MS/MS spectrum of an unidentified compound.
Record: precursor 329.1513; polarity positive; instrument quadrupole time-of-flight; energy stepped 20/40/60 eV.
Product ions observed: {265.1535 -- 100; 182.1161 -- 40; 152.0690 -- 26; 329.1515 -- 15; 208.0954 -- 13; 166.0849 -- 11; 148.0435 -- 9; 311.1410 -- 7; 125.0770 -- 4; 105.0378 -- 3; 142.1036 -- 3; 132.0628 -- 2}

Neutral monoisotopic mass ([M+H]+): 329.1513 - 1.0073 = 328.1440 Da
Elemental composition C13H23F3N2O2S (+2.4 ppm, RDBE 2), picked from 50 formulas within 10 ppm.
Explaining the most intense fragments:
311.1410 C13H22F3N2OS+, loss of water (H2O)
265.1535 C12H23F2N2S+, loss of CHFO2
208.0954 C9H13F3NO+, loss of C4H11NOS
182.1161 C8H15F3N+, loss of C5H9NO2S
166.0849 C7H11F3N+, loss of C6H13NO2S
152.0690 C6H9F3N+, loss of C7H15NO2S
148.0435 C5H10NO2S+, loss of C8H14F3N
What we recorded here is N-(1-methanesulfinylpropan-2-yl)-3,3-dimethyl-4-(trifluoromethyl)piperidine-1-carboxamide, with formula C13H23F3N2O2S and SMILES CC(CS(C)=O)NC(=O)N1CCC(C(F)(F)F)C(C)(C)C1.
